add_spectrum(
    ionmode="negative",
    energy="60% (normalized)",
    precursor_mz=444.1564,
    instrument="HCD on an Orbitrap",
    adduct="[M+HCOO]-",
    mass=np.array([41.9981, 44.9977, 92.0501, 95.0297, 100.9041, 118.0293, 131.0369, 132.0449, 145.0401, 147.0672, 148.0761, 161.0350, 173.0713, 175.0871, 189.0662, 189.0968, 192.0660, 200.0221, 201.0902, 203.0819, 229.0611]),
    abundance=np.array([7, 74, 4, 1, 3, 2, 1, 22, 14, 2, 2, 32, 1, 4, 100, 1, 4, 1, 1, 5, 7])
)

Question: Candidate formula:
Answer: C21H22FN3O4
Question: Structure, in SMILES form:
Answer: CCn1c(=O)c2ccccc2n(CC(=O)NC(C)c2cc(F)ccc2OC)c1=O
